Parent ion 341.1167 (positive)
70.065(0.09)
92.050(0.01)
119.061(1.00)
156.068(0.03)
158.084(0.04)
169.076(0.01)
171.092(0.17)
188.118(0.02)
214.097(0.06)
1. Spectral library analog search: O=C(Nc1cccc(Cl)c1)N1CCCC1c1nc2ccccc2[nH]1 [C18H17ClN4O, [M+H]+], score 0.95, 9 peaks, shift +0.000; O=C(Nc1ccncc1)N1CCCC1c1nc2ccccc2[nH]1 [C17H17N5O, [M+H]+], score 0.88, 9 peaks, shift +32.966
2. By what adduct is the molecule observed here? [M+H]+
3. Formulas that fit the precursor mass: C9H19F3N2O8 (+0.2 ppm), C18H17ClN4O (+1.0 ppm), C9H21N6O4PS (+3.4 ppm), C15H27Cl2O2P (-9.3 ppm); 85 CHNOPSFCl formulas within 10 ppm
4. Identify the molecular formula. C18H17ClN4O
5. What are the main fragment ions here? 171.092 C11H11N2+, 119.061 C7H7N2+, 70.065 C4H8N+
6. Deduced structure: O=C(Nc1ccc(Cl)cc1)N1CCCC1c1nc2ccccc2[nH]1
7. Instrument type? Bruker timsTOF Pro 2
8. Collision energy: 40 eV
9. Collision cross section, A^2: 186.5
